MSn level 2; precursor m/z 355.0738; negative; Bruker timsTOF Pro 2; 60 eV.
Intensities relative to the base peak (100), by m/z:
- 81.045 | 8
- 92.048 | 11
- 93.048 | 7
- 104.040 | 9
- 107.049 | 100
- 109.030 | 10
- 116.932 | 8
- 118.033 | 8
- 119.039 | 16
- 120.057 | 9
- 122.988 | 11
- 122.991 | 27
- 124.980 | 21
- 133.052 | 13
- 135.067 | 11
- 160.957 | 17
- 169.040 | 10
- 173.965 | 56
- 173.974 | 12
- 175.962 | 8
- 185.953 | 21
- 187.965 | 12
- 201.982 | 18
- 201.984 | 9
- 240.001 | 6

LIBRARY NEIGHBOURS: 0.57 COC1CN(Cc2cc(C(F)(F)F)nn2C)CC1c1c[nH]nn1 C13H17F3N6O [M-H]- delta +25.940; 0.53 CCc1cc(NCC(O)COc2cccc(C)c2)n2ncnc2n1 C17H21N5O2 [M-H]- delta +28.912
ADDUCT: [M-H]-
FORMULA: C15H18Cl2N4O2
PRECURSOR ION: C15H17Cl2N4O2-
SMILES: COc1c(Cl)cc(Cl)cc1CN1CC(OC)C(c2c[nH]nn2)C1
